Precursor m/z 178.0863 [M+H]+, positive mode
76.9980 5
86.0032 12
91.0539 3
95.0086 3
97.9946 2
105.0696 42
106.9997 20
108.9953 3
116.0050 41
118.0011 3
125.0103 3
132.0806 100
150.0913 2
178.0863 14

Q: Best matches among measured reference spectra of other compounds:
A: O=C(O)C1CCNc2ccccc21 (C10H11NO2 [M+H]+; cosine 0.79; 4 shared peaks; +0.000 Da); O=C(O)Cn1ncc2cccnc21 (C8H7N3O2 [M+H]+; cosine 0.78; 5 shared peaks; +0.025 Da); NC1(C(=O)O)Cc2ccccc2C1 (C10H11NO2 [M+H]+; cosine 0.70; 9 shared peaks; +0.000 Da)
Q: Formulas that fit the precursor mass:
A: C10H11NO2 (+0.3 ppm)
Q: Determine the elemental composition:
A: C10H11NO2
Q: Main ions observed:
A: 132.0806 C9H10N+, 105.0696 C8H9+
Q: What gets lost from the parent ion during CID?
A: CH2O2 (formic acid (or H2O + CO)) to 132.0806
Q: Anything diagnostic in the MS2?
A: 91.0539 = benzyl/tropylium
Q: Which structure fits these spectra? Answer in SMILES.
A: O=C(O)CN1Cc2ccccc2C1
Q: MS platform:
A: Orbitrap ID-X
Q: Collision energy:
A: NCE 30%
